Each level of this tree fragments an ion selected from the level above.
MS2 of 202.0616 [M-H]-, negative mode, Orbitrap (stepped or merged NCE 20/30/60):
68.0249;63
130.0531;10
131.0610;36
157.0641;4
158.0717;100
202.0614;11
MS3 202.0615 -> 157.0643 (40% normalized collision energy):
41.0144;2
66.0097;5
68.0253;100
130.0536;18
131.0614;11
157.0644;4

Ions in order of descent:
C10H8N3O2- -(CHO2)-> C9H7N3-
Which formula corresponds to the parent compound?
C10H9N3O2
Molecule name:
2-methyl-4-(1H-1,2,4-triazol-1-yl)benzoic acid
Structure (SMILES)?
Cc1cc(-n2cncn2)ccc1C(=O)O
